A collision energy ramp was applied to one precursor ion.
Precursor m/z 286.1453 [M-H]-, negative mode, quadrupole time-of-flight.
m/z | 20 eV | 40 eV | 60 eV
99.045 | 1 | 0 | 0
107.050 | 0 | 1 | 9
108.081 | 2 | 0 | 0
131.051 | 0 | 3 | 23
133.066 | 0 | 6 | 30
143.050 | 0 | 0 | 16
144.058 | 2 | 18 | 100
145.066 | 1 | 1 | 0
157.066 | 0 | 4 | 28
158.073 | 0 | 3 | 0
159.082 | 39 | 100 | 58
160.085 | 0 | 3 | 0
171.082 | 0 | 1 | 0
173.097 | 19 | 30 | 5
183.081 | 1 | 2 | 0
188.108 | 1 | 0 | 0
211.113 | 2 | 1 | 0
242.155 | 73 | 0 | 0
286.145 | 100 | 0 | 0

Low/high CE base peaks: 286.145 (C17H20NO3-) / 144.058 (C10H8O-).
1. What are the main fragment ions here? 242.155 C16H20NO-; 173.097 C12H13O-; 159.082 C11H11O-; 157.066 C11H9O-; 144.058 C10H8O-; 143.050 C10H7O-; 133.066 C9H9O-; 131.051 C9H7O-
2. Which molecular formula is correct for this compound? C17H21NO3
3. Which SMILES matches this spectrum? Cc1c(CN(C)C(C(=O)O)C2CC2)oc2c(C)cccc12
4. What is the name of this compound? 2-cyclopropyl-2-{[(3,7-dimethyl-1-benzofuran-2-yl)methyl](methyl)amino}acetic acid
